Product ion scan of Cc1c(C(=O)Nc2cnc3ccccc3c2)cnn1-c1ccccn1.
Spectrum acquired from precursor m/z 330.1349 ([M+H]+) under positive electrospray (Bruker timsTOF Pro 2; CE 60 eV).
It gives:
big peaks (> 30 %): [186.0667,171.0559,78.0338]
mid-size peaks (5–30 %): [145.0764,145.0400,131.0612,128.0500,118.0650,116.0498]
small peaks (≤ 5 %): [158.0715,146.0604,143.0598,105.0447,91.0542,89.0385]
CCS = 184.3
